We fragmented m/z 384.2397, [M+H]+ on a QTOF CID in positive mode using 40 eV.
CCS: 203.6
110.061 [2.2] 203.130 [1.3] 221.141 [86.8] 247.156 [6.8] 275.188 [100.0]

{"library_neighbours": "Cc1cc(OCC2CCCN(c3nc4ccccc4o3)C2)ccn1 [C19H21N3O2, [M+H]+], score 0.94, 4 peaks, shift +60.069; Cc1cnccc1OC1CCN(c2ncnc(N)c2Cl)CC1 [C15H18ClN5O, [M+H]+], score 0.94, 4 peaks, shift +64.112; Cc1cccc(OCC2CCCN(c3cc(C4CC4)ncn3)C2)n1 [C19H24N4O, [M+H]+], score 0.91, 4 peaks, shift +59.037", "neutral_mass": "383.2321", "candidate_formulas": "C21H29N5O2 (+0.8 ppm), C20H33NO6 (+4.3 ppm), C19H39Cl2NO2 (-8.8 ppm); 34 CHNOPSFCl formulas within 10 ppm", "formula": "C21H29N5O2", "smiles": "Cc1cnccc1OC1CCN(c2cc(N3CCCC(CO)C3)ncn2)CC1", "name": "[1-(6-{4-[(3-methylpyridin-4-yl)oxy]piperidin-1-yl}pyrimidin-4-yl)piperidin-3-yl]methanol"}
